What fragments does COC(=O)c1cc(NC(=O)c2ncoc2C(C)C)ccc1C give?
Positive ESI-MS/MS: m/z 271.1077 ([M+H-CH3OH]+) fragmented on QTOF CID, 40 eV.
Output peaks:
30-100%:
138.0554 [C7H8NO2+]
5-30%:
82.0655 [C5H8N+], 110.0600 [C6H8NO+]
0-5%:
173.0713 [C10H9N2O+], 96.0084 [C4H2NO2+], 80.0500 [C5H6N+], 136.0401 [C7H6NO2+], 145.0760, 77.0385 [C6H5+], 199.0875 [C12H11N2O+], 108.0445 [C6H6NO+], 182.0839 [C12H10N2+]
CCS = 164.7
